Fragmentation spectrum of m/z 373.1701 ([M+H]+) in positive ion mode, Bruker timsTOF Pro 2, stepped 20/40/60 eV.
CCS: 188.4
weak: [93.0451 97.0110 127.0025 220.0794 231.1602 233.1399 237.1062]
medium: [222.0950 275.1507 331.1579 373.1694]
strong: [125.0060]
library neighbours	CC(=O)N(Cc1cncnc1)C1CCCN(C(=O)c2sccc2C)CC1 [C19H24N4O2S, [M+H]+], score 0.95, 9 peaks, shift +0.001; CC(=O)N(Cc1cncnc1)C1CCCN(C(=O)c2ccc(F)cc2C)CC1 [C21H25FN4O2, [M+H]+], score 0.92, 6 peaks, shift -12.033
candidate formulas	C17H31Cl2FO3 (-1.6 ppm), C19H30ClO3P (+1.9 ppm), C19H24N4O2S (+2.2 ppm), C16H23ClF2N6 (-3.4 ppm), C14H24F4N4OS (+5.7 ppm); 83 CHNOPSFCl formulas within 10 ppm
formula	C19H24N4O2S
neutral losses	C2H2O (ketene) to 331.1579
name	N-[1-(5-methylthiophene-2-carbonyl)azepan-4-yl]-N-[(pyrimidin-5-yl)methyl]acetamide
smiles	c1(CN(C(C)=O)C2CCCN(C(=O)c3ccc(C)s3)CC2)cncnc1
